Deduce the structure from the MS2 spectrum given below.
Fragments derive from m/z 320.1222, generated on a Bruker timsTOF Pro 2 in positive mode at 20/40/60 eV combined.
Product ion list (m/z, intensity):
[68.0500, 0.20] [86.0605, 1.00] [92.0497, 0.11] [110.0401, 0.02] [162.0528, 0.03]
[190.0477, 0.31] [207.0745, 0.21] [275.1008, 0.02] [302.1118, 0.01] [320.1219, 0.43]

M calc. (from [M+H]+): 320.1222 - 1.0073 = 319.1149 Da
Mass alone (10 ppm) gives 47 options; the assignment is C13H16F3N3O3, error +1.7 ppm, RDBE 6.
Reading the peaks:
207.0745 C8H10F3N2O+, loss of C5H7NO2
190.0477 C8H7F3NO+, loss of C5H10N2O2
92.0497 C6H6N+, loss of C7H11F3N2O3
86.0605 C4H8NO+, loss of C9H9F3N2O2
68.0500 C4H6N+, loss of C9H11F3N2O3
Annotated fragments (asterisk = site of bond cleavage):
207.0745 *NCc1cccnc1OCC(F)(F)F
190.0477 *Cc1cccnc1OCC(F)(F)F
92.0497 *Cc1cccnc1*
86.0605 *C1CC(O)CN1
We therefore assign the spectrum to O=C(NCc1cccnc1OCC(F)(F)F)C1CC(O)CN1, a compound of formula C13H16F3N3O3.
